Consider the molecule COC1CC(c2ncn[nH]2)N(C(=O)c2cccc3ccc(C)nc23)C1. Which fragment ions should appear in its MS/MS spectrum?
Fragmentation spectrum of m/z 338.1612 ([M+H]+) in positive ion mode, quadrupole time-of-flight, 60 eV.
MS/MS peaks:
dominant: m/z 115.055, 142.066 [C10H8N+], 170.061 [C11H8NO+]
intermediate: m/z 141.058 [C10H7N+]
minor: m/z 140.050 [C10H6N+]
CCS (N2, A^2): 177.4
